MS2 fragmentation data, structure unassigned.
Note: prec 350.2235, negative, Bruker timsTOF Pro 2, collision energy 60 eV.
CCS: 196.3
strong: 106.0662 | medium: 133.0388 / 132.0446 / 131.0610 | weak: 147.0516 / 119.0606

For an [M-H]- ion, the uncharged species has mass 350.2235 + 1.0073 = 351.2308 Da.
Filtering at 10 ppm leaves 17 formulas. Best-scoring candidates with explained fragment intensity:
C22H29N3O -0.8 ppm, 97%
C15H26FN9 +3.6 ppm, 97%
C19H30FN3O2 -4.1 ppm, 97%
C12H30FN9S -6.0 ppm, 93%
Coverage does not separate C22H29N3O from C15H26FN9; the formula is C22H29N3O (-0.8 ppm, RDBE 10).
Annotated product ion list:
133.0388 C7H5N2O-, loss of C15H23N
132.0446 C8H6NO-, loss of C14H22N2
131.0610 C8H7N2-, loss of C14H21NO
106.0662 C7H8N-, loss of C15H20N2O
The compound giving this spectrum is 2-cyclopropyl-N-[3-methyl-2-(1,2,3,4-tetrahydroisoquinolin-2-yl)butyl]-1H-pyrrole-3-carboxamide, C22H29N3O, SMILES CC(C)C(CNC(=O)c1cc[nH]c1C1CC1)N1CCc2ccccc2C1.
